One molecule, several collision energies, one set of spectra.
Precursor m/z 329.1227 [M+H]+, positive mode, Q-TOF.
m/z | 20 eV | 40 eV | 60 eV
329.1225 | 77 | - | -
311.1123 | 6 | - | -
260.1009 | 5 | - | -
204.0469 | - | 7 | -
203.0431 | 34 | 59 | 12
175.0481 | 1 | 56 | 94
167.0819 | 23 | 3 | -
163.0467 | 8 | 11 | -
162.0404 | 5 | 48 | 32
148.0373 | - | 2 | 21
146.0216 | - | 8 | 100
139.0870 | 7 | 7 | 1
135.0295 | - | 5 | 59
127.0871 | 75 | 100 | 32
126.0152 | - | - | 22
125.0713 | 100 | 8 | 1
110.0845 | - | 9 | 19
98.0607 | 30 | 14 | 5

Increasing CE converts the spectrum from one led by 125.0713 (C6H9N2O+) to one led by 146.0216 (C6H3F3N+).
1. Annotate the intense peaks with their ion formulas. 203.0431 C8H6F3N2O+, 175.0481 C7H6F3N2+, 167.0819 C8H11N2O2+, 162.0404 C6H5F3N2+, 148.0373 C6H5F3N+, 146.0216 C6H3F3N+, 127.0871 C6H11N2O+, 126.0152 C6H2F2N+
2. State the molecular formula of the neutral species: C14H15F3N4O2
3. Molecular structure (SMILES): Cc1nn(C)c(C)c1OCC(=O)Nc1cc(C(F)(F)F)ccn1
4. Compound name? N-[4-(trifluoromethyl)pyridin-2-yl]-2-[(1,3,5-trimethyl-1H-pyrazol-4-yl)oxy]acetamide
